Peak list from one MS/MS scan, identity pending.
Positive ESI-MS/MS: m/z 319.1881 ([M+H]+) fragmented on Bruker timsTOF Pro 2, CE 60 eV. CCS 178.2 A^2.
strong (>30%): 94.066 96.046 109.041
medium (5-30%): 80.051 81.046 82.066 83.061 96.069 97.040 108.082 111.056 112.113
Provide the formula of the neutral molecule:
C15H22N6O2
Resolved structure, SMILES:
Cc1nnc(Cn2nnc(C(=O)N3CCC(C)CC3C)c2C)o1
